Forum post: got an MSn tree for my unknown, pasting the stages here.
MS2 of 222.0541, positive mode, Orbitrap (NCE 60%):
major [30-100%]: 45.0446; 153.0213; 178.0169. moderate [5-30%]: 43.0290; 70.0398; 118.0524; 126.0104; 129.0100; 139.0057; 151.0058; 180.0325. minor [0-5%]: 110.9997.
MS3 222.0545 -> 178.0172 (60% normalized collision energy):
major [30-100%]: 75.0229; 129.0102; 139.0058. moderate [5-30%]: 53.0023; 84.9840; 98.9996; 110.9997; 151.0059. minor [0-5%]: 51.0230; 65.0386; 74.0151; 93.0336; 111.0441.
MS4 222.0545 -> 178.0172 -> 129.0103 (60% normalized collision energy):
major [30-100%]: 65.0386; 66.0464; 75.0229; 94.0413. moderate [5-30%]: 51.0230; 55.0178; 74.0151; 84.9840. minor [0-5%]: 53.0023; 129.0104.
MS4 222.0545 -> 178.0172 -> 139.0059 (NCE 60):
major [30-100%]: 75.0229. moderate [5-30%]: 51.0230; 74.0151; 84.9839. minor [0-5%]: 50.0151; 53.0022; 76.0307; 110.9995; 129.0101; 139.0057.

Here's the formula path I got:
C9H9ClN5+ -(CH4N2)-> C8H5ClN3+ -(C2HN)-> C6H4ClN2+
Question: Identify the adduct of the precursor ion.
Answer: [M+H]+
Question: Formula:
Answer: C9H8ClN5
Question: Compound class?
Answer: Aminotriazines
Question: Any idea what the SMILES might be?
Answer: Nc1ncnc(Nc2ccc(Cl)cc2)n1
Question: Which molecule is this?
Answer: Chlorazanil
